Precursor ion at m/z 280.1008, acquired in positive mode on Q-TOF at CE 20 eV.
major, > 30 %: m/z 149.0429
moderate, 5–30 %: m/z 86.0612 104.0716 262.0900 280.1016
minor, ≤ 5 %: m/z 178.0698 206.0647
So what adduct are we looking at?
[M+H]+
Calculate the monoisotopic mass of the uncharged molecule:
279.0929
Candidate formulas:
C7H17N7OS2 (-0.3 ppm), C14H17NO3S (+2.2 ppm), C12H19F2NS2 (+3.0 ppm), C12H14FN5S (-6.7 ppm), C8H17ClF3N3O2 (-9.4 ppm); 24 CHNOPSFCl formulas within 10 ppm
Give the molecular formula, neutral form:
C14H17NO3S
What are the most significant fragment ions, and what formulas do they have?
262.0900 C14H16NO2S+; 206.0647 C11H12NOS+; 178.0698 C10H12NS+; 149.0429 C9H9S+; 104.0716 C4H10NO2+; 86.0612 C4H8NO+
Ring/double-bond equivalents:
7
Any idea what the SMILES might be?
CC(CNC(=O)C1SCCc2ccccc21)C(=O)O
